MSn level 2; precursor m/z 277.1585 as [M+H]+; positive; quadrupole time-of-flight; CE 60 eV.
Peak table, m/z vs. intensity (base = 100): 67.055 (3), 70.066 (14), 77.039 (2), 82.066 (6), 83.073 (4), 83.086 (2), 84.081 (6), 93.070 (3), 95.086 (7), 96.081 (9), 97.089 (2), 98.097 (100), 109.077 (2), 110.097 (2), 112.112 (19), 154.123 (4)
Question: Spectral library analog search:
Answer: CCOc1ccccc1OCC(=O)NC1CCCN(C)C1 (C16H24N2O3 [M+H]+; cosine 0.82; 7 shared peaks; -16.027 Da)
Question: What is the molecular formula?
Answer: C12H24N2O3S
Question: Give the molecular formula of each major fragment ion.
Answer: 112.112 C7H14N+, 98.097 C6H12N+, 96.081 C6H10N+, 95.086 C7H11+, 70.066 C4H8N+
Question: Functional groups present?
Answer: amide; sulfone; secondary amine; piperidine
Question: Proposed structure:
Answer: CC1CCCNC1CNC(=O)CS(=O)(=O)C(C)C
